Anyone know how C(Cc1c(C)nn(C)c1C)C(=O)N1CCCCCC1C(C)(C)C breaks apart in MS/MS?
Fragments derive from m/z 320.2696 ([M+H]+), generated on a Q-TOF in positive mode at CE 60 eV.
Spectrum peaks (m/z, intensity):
82.0653 ... 8
123.0919 ... 100
137.1076 ... 18
